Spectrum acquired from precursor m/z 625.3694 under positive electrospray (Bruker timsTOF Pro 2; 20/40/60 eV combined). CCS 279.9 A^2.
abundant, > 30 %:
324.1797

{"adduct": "[2M+Na]+", "formula": "C16H23N5O"}
